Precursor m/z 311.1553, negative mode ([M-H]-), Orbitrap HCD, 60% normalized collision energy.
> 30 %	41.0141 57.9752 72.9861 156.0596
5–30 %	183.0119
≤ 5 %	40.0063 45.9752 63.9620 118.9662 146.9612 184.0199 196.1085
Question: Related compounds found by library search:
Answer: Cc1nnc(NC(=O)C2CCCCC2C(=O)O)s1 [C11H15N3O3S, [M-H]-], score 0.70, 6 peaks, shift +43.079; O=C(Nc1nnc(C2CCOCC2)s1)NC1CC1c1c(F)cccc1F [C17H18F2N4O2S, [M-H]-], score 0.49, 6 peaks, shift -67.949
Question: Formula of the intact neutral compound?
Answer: C14H24N4O2S
Question: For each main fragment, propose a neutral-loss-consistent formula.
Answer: 156.0596 C6H10N3S-; 41.0141 CHN2-
Question: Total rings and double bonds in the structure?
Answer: 5
Question: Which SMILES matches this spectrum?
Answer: CC1(C)CC(NC(=O)Nc2nnc(C(C)(C)C)s2)CCO1
